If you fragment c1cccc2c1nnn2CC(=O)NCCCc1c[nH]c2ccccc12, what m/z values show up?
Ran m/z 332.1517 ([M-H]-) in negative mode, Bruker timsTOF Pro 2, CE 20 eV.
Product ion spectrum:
104.0511[4%]
142.0668[3%]
149.0725[4%]
199.0878[100%]
249.1400[6%]
304.1457[68%]
332.1517[58%]
